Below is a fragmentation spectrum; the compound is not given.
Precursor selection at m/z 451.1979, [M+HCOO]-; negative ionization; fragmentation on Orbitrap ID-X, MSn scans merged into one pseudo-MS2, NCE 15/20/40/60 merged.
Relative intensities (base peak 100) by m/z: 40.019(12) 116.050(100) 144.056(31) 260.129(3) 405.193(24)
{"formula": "C23H26N4O3", "smiles": "CCOC(=O)C1=C(C)NC2=C(C(=O)CC(C)(C)C2)C1c1cn(-c2ccccc2)nn1"}
